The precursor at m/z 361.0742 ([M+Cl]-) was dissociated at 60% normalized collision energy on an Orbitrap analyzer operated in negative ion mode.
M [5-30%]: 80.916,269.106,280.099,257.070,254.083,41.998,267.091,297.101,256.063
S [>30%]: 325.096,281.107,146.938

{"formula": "C21H14N2O2", "smiles": "N#Cc1c[nH]c2ccc(-c3ccc(-c4c(O)cccc4O)cc3)cc12"}
